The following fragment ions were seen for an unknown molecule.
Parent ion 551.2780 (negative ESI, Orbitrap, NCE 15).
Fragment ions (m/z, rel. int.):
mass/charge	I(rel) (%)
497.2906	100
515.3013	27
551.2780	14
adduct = [M+Cl]-
neutral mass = 516.3087
precursor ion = C30H44ClO7-
neutral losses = ClH (hydrogen chloride) to 515.3013
formula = C30H44O7
class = Lipids and lipid-like molecules / Prenol lipids
groups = carboxylic acid, ketone, alcohol, steroid-type tetracycle
smiles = C(C)(CC(=O)CC(C)C(=O)O)C1CC(=O)C2(C)C3=C(C(=O)CC12C)C1(C)CCC(O)C(C)(C)C1CC3O
name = Ganoderic acid B
main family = Ganodermataceae
